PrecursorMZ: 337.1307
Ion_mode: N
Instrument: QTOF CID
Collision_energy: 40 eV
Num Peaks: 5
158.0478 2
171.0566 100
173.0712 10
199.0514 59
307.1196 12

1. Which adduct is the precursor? [M-H]-
2. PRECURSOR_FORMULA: C18H17N4O3-
3. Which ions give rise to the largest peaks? 307.1196 C17H15N4O2-; 199.0514 C11H7N2O2-; 171.0566 C10H7N2O-
4. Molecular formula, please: C18H18N4O3
5. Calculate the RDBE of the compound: 12
6. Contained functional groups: amide; alcohol; benzene ring; pyridine; pyrimidine
7. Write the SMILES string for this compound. O=C(CCc1nc2ccccc2c(=O)[nH]1)NC(CO)c1ccccn1
8. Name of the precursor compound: N-[2-hydroxy-1-(pyridin-2-yl)ethyl]-3-(4-oxo-3,4-dihydroquinazolin-2-yl)propanamide
